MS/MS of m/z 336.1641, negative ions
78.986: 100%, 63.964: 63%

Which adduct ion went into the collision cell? [M-H]-
Elemental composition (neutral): C18H27NO3S
Formula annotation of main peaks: 78.986 CH3O2S-; 63.964 O2S-
Best-matching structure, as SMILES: S(=O)(=O)(CC(=O)NCC1(C)CCCc2ccccc21)C(C)(C)C
Instrument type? Bruker timsTOF Pro 2
Collision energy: 60 eV
Collision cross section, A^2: 184.6
